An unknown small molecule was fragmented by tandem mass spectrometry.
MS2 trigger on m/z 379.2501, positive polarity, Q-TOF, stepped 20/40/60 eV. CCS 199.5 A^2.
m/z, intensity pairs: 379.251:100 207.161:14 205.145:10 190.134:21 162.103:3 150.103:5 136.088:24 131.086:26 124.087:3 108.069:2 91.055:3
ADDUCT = [M+H]+
FORMULA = C23H30N4O
RDBE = 11
GROUPS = amide; aniline nitrogen; benzene ring; piperidine; pyrimidine
SMILES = c1(C)cc(N2CCC(NC(=O)CC3CCCc4ccccc43)CC2)nc(C)n1
NAME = N-[1-(2,6-dimethylpyrimidin-4-yl)piperidin-4-yl]-2-(1,2,3,4-tetrahydronaphthalen-1-yl)acetamide
